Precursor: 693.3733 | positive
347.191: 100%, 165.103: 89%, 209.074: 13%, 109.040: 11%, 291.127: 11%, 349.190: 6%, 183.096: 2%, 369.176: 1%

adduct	[2M+H]+
neutral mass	346.1827
formula	C18H26N4OS
precursor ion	C36H53N8O2S2+
smiles	C(=O)(c1cn(C(C)(C)C)nc1C)N1CCC(c2ncc(C)s2)CC1
name	1-(1-tert-butyl-3-methyl-1H-pyrazole-4-carbonyl)-4-(5-methyl-1,3-thiazol-2-yl)piperidine
instrument	Bruker timsTOF Pro 2
collision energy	40 eV
ccs	276.1
